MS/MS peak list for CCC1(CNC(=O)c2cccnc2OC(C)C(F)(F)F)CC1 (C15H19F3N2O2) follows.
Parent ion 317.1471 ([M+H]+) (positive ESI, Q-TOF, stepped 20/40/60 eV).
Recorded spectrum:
# m/e  I(rel)
66.034  3
94.029  28
122.024  67
198.036  4
218.043  100
235.069  6
247.069  4
317.148  69
